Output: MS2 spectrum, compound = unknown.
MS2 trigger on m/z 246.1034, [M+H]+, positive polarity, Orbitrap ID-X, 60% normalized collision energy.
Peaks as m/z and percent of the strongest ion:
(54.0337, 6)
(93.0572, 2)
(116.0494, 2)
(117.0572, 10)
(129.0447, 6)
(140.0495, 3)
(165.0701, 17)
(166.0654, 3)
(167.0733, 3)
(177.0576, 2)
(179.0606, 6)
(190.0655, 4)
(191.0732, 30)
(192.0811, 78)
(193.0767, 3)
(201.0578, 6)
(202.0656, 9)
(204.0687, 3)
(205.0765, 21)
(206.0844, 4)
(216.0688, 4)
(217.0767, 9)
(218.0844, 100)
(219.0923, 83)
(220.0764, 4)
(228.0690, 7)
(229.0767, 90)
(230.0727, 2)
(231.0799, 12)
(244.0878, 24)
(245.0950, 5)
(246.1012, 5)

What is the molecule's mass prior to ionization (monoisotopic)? 245.0953. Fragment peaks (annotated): 229.0767 C16H9N2+; 219.0923 C15H11N2+; 218.0844 C15H10N2+; 202.0656 C15H8N+; 117.0572 C8H7N+. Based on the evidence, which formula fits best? C16H11N3. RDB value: 13. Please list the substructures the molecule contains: nitrile; benzene ring; pyridine; indole. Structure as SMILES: N#CC(=Cc1cccnc1)c1c[nH]c2ccccc12. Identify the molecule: Paprotrain.
